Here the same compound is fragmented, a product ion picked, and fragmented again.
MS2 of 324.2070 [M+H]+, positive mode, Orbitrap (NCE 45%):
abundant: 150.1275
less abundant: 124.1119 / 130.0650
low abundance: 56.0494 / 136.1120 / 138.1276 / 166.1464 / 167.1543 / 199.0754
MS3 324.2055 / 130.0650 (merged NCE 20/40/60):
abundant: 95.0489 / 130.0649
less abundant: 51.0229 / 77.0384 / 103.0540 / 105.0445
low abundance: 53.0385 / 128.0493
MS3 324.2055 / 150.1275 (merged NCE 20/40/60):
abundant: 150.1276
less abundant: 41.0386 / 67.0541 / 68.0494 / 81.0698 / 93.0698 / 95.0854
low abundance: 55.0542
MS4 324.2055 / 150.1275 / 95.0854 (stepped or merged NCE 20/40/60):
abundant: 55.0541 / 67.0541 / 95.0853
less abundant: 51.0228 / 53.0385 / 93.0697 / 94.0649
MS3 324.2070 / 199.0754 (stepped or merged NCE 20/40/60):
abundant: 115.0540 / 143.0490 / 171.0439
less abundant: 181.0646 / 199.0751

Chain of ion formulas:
C20H26N3O+, minus C11H18N2O gives C9H8N+
C20H26N3O+, minus C10H10N2O gives C10H16N+, minus C3H5N gives C7H11+
What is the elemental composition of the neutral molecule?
C20H25N3O
Q: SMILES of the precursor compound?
O=C(Cc1c[nH]c2ccccc12)N1CC(N2CC3CCCC3C2)C1
